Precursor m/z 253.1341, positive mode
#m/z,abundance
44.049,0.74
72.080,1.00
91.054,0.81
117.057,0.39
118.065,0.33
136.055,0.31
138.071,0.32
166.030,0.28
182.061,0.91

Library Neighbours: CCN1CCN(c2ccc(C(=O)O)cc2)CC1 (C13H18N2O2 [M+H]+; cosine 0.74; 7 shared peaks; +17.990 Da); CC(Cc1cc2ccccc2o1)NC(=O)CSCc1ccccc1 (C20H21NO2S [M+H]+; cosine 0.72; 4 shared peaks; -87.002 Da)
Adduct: [M+H]+
Formula: C13H17FN2O2
Fragments: 117.057 C8H7N+, 72.080 C4H10N+, 44.049 C2H6N+
Rdbe: 6
Groups: carboxylic acid; tertiary amine; aniline nitrogen; benzene ring; piperazine; aryl fluoride
Smiles: CCN1CCN(c2ccc(C(=O)O)cc2F)CC1
Name: 4-(4-ethylpiperazin-1-yl)-3-fluorobenzoic acid
Instrument: Orbitrap ID-X
Collision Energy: 60% (normalized)
